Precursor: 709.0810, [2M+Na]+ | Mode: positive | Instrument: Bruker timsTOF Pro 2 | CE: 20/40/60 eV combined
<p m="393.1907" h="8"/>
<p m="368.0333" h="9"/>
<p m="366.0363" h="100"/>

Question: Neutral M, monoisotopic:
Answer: 343.0461
Question: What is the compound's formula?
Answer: C13H14FN3O3S2
